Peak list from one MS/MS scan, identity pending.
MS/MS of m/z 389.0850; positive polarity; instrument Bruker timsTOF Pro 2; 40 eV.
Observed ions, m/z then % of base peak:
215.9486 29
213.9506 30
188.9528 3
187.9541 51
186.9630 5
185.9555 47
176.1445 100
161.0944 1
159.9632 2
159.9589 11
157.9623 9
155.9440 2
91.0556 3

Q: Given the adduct [M+H]+, what is the neutral mass? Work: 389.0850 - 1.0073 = 388.0777 Da.
The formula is C19H21BrN2O2 (-2.4 ppm, RDBE 10).
Subformula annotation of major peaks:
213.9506 C7H5BrNO2+, loss of C12H17N
186.9630 C6H6BrNO+, loss of C13H16NO
185.9555 C6H5BrNO+, loss of C13H17NO
176.1445 C12H18N+, loss of C7H4BrNO2
157.9623 C5H5BrN+, loss of C14H17NO2
Assign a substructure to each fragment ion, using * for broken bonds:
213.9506 *C(=O)Cn1cc(Br)ccc1=O
186.9630 *Cn1cc(Br)ccc1=O
185.9555 *Cn1cc(Br)ccc1=O
176.1445 *N1CCC(Cc2ccccc2)CC1
The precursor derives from 1-[2-(4-benzylpiperidin-1-yl)-2-oxoethyl]-5-bromo-1,2-dihydropyridin-2-one (C19H21BrN2O2), SMILES c1ccccc1CC1CCN(C(=O)Cn2cc(Br)ccc2=O)CC1.
